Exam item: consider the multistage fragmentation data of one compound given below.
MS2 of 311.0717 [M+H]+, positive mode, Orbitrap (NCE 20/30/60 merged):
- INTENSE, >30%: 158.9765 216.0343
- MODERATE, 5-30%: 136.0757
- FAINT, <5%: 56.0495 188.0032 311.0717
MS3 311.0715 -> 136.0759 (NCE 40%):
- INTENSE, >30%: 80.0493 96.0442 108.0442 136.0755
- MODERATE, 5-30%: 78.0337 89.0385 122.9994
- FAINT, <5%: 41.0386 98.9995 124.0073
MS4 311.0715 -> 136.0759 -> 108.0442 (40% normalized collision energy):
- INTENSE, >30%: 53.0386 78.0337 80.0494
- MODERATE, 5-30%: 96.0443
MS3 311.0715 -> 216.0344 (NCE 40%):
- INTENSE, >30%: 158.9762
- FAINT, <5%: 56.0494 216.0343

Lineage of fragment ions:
C15H17Cl2N2O+ -(C7H7Cl2N)-> C8H10NO+ -(C2H4)-> C6H6NO+
C15H17Cl2N2O+ -(C5H5NO)-> C10H12Cl2N+
Question: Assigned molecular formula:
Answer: C15H16Cl2N2O
Question: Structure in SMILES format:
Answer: Clc1cccc(CNCCCOc2ccccn2)c1Cl
Question: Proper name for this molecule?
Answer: N-(2,3-dichlorobenzyl)-3-(pyridin-2-yloxy)propan-1-amine
